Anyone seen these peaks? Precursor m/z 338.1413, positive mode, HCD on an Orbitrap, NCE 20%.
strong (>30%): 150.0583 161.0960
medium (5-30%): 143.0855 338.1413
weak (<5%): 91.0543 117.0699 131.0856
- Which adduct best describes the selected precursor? [M+H]+
- Elemental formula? C17H23NO4S
- What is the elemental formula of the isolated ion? C17H24NO4S+
- Ring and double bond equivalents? 7
- Molecular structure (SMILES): CS(=O)(=O)C1CCN(C(=O)C2(c3ccccc3)CCOCC2)C1
